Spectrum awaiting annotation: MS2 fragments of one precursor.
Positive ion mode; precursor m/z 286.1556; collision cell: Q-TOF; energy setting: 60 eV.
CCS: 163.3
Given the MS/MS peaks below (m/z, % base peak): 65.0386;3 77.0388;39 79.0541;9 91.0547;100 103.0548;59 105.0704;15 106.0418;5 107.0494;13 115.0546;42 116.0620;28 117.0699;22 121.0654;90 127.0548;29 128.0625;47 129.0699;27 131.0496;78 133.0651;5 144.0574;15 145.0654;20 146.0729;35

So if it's [M+H]+, the molecule itself is 286.1556 - 1.0073 = 285.1483 Da.
10 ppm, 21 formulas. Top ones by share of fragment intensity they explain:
C16H19N3O2 +2.1 ppm, 100%
C11H20ClN7 +5.1 ppm, 79%
C9H16FN9O +7.5 ppm, 100%
Tied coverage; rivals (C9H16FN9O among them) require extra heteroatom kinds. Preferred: C16H19N3O2, +2.1 ppm, RDBE 9.
Formulas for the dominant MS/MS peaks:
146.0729 C8H8N3+, loss of C8H12O2
131.0496 C9H7O+, loss of C7H13N3O
128.0625 C10H8+, loss of C6H12N3O2
127.0548 C10H7+, loss of C6H13N3O2
121.0654 C8H9O+, loss of C8H11N3O
115.0546 C9H7+, loss of C7H13N3O2
103.0548 C8H7+, loss of C8H13N3O2
91.0547 C7H7+, loss of C9H13N3O2; benzyl/tropylium
77.0388 C6H5+, loss of C10H15N3O2; phenyl
For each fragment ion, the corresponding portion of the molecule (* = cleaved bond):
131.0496 *CC(*)c1ccc(OC)cc1
121.0654 *C(*)c1ccc(OC)cc1
77.0388 *c1ccc(*)cc1
Answer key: 3-cyclopropyl-5-[2-(4-methoxyphenyl)pyrrolidin-1-yl]-1,2,4-oxadiazole (C16H19N3O2); SMILES COc1ccc(C2CCCN2c2nc(C3CC3)no2)cc1
